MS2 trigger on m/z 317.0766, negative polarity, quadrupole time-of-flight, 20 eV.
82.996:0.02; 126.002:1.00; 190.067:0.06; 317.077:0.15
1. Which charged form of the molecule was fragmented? [M-H]-
2. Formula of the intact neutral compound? C16H15FN2O2S
3. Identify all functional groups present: amide; benzene ring; thiophene; aryl fluoride
4. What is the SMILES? NC(=O)c1csc(C(=O)NC(c2ccc(F)cc2)C2CC2)c1
5. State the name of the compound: N2-[cyclopropyl(4-fluorophenyl)methyl]thiophene-2,4-dicarboxamide
